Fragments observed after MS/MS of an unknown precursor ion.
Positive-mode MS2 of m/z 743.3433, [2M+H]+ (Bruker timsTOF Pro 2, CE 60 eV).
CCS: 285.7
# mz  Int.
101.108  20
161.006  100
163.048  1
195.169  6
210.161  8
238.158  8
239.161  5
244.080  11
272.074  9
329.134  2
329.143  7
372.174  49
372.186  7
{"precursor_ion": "C40H51N6O4S2+", "fragments": "372.174 C20H26N3O2S+, 244.080 C14H14NOS+, 210.161 C11H20N3O+, 161.006 C9H5OS+, 101.108 C5H13N2+", "formula": "C20H25N3O2S", "rdbe": "10", "groups": "amide, tertiary amine, benzene ring, piperidine, piperazine, thiophene", "smiles": "CN1CCN(C(=O)C2CCN(C(=O)c3csc4ccccc34)CC2)CC1", "name": "1-[1-(1-benzothiophene-3-carbonyl)piperidine-4-carbonyl]-4-methylpiperazine"}
